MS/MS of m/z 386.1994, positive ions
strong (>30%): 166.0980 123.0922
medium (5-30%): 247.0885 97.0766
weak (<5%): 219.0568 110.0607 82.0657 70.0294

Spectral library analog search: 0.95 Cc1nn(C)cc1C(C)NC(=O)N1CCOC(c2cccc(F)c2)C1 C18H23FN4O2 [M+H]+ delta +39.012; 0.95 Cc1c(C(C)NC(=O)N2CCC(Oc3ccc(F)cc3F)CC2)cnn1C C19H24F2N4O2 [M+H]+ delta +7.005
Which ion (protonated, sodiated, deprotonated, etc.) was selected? [M+H]+
Formula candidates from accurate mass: C20H24FN5O2 (+1.9 ppm), C19H29ClFN3O2 (-2.9 ppm), C15H31NO10 (-6.9 ppm), C11H28ClN9O4 (-8.2 ppm); 57 CHNOPSFCl formulas within 10 ppm
Which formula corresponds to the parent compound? C20H24FN5O2
Fragment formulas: 247.0885 C13H12FN2O2+; 166.0980 C8H12N3O+; 123.0922 C7H11N2+; 97.0766 C5H9N2+
How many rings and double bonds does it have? 11
Substructures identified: nitrile, urea, benzene ring, piperidine, pyrazole, aryl fluoride
Connectivity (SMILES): Cc1c(C(C)NC(=O)N2CCC(Oc3ccc(C#N)cc3F)CC2)cnn1C
Which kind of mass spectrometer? Bruker timsTOF Pro 2
Which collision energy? 40 eV
Collision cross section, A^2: 189.4
